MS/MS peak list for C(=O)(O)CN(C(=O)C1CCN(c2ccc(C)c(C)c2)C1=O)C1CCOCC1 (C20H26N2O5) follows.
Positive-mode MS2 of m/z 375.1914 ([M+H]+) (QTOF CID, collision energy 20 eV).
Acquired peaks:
m/e	Abund	Ion
83.050	2.2	C5H7O+
114.092	5.6	C6H12NO+
160.098	5.6	C7H14NO3+
188.107	9.4	C12H14NO+
216.103	20.7	C13H14NO2+
234.113	7.0
245.129	49.3	C14H17N2O2+
247.145	5.3	C14H19N2O2+
273.124	15.1	C15H17N2O3+
291.135	100.0	C15H19N2O4+
303.135	7.4	C16H19N2O4+
329.187	12.9	C19H25N2O3+
357.182	31.4	C20H25N2O4+
375.193	30.7	C20H27N2O5+
